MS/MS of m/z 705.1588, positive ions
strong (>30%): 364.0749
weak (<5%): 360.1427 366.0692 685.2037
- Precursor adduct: [2M+Na]+
- Anyone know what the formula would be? C14H16FN3O4S
- Which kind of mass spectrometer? Bruker timsTOF Pro 2
- CE: 20 eV
- CCS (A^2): 246.6
